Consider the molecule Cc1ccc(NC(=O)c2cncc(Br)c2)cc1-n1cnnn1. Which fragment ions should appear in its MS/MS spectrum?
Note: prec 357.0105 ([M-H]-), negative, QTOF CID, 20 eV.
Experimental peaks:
strong (>30%): 172.051 329.004 357.011
medium (5-30%): 78.920 301.994 313.981
